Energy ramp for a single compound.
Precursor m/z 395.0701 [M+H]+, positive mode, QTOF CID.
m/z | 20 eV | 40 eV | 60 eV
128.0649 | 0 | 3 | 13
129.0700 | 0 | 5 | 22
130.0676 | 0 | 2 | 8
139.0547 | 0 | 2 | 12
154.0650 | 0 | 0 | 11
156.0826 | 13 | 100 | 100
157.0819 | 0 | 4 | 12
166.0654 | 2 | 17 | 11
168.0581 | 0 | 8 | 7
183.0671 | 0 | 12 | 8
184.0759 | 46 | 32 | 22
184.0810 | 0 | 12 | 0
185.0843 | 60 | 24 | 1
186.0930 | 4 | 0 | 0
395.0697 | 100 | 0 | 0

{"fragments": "185.0843 C12H11NO+; 184.0759 C12H10NO+; 166.0654 C12H8N+; 154.0650 C11H8N+; 139.0547 C11H7+", "formula": "C20H14N2O5S", "smiles": "O=C1NC(=O)c2cc(S(=O)(=O)Nc3cccc(Oc4ccccc4)c3)ccc21"}
